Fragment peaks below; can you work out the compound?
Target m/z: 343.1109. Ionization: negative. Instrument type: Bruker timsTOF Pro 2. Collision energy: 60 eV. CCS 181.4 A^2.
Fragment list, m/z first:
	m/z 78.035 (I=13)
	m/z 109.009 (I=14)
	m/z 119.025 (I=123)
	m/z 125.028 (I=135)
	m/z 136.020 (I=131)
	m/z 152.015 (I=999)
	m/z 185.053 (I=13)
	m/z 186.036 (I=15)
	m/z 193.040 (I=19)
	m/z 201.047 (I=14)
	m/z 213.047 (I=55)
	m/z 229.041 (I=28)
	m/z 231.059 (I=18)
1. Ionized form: [M-H]-
2. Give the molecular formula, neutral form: C18H17FN2O4
3. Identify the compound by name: 5-{[2-(cyclopentyloxy)-4-fluorophenyl]carbamoyl}pyridine-3-carboxylic acid
4. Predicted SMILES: O=C(O)c1cncc(C(=O)Nc2ccc(F)cc2OC2CCCC2)c1
